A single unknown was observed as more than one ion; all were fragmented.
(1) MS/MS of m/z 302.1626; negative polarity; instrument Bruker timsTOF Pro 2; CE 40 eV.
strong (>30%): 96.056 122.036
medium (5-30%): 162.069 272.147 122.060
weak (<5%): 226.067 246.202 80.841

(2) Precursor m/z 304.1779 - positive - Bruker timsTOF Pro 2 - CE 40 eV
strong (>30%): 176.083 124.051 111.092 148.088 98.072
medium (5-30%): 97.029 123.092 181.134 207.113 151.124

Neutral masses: 303.1699 from 302.1626 as [M-H]-, 303.1706 from 304.1779 as [M+H]+.
Q: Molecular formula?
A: C15H21N5O2
Q: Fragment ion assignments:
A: from the [M-H]- precursor, 162.069 C8H8N3O-; 122.060 C7H8NO-; 122.036 C5H4N3O-; 96.056 C4H6N3-
Q: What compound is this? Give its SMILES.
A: Cc1cc(NC(=O)C2CCOC2c2c(C)nn(C)c2C)[nH]n1
